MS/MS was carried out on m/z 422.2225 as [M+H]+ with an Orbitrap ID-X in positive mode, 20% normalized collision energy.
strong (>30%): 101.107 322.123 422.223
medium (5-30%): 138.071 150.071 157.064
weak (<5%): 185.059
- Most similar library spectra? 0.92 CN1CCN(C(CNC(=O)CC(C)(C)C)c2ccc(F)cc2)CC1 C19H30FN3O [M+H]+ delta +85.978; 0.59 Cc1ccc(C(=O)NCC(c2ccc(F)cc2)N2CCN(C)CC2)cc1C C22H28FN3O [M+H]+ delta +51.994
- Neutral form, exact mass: 421.2166
- MolecularFormula: C25H28FN3O2
- Interpreted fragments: 322.123 C20H17FNO2+; 157.064 C11H9O+; 150.071 C9H9FN+; 138.071 C8H9FN+; 101.107 C5H13N2+
- Putative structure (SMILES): CN1CCN(C(CNC(=O)COc2ccc3ccccc3c2)c2ccc(F)cc2)CC1
